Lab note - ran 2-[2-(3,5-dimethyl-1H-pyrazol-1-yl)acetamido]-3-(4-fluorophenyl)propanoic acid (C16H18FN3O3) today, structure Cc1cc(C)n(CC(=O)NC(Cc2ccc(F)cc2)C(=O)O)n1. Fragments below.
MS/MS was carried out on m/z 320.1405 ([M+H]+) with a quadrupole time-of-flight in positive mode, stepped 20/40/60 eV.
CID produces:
pico m/z 320.1408, int. 96
pico m/z 274.1354, int. 87
pico m/z 155.0825, int. 6
pico m/z 150.0722, int. 5
pico m/z 109.0770, int. 100
pico m/z 97.0770, int. 3
pico m/z 82.0665, int. 3
pico m/z 79.0554, int. 4
